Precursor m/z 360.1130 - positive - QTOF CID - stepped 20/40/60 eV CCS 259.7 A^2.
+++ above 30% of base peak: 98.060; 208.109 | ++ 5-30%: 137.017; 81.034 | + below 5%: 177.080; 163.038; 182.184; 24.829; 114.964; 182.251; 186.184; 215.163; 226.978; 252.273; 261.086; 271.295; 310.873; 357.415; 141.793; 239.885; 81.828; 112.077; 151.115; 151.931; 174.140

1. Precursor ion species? [M+H]+
2. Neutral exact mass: 359.1052
3. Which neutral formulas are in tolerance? C16H17N5O3S (+1.4 ppm), C14H22N3O4PS (-3.2 ppm), C15H22ClN3O3S (-3.7 ppm), C11H18ClN9OS (+3.8 ppm), C15H22Cl2F3NO (+7.4 ppm); 92 CHNOPSFCl formulas within 10 ppm
4. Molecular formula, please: C16H17N5O3S
5. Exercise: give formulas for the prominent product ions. 208.109 C10H14N3O2+, 137.017 C6H5N2S+, 98.060 C5H8NO+
6. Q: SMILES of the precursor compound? c1csc(-c2noc(C3COCCN3Cc3nc(C4CC4)no3)n2)c1
